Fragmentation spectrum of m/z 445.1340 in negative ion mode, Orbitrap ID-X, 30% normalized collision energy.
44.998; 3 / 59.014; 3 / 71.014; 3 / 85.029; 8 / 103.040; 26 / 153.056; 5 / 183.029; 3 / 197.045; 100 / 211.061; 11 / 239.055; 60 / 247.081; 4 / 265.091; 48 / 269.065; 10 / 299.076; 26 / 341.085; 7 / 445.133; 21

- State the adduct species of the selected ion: [M-H]-
- Which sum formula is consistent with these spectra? C19H26O12
- Main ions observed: 299.076 C13H15O8-, 269.065 C12H13O7-, 265.091 C10H17O8-, 239.055 C11H11O6-, 211.061 C10H11O5-, 197.045 C9H9O5-, 103.040 C4H7O3-, 85.029 C4H5O2-
- Which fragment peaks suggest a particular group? 59.014 = acetate or sugar cross-ring ion
- Classification: Phenylpropanoids and polyketides > Tannins > Hydrolyzable tannins
- Can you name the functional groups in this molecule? carboxylic acid; ester; phenol; alcohol; methoxy; glycoside; benzene ring
- SMILES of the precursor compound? C(C)(C)(OC1OC(COC(=O)c2cc(OC)c(O)c(OC)c2)C(O)C(O)C1O)C(=O)O
